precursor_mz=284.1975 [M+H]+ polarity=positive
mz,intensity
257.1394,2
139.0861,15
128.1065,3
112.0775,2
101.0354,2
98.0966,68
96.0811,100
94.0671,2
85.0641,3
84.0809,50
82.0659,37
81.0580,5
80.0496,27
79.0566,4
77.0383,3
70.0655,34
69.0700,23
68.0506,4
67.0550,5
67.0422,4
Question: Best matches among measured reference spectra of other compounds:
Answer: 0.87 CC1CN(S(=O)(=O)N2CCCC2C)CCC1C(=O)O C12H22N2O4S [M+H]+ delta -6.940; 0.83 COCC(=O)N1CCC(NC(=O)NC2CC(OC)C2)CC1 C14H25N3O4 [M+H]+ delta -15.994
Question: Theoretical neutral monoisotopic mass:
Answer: 283.1896
Question: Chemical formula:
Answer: C14H25N3O3
Question: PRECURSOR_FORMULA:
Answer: C14H26N3O3+
Question: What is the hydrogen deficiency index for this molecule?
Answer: 4
Question: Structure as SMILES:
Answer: C1CCC(NC(=O)NC2CCN(C(=O)COC)CC2)C1
Question: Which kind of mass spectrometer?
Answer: Bruker timsTOF Pro 2
Question: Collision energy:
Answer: 60 eV
Question: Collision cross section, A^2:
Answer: 168.5
